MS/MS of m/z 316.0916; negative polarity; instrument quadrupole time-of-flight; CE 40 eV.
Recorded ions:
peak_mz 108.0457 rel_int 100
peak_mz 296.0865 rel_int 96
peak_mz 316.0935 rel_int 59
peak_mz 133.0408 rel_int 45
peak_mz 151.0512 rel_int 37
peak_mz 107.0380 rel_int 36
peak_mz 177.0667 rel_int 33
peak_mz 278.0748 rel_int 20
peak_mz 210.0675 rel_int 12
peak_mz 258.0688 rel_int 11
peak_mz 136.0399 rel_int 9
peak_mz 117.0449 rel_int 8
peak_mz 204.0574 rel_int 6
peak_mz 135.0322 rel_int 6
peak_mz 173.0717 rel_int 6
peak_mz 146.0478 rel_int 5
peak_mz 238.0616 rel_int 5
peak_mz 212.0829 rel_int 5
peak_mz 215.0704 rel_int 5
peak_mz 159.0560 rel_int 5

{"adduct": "[M-H]-", "formula": "C13H14F3N3O3", "smiles": "C(F)(F)(F)CN1CCC(NC(=O)c2cncc(C)c2O)C1=O"}
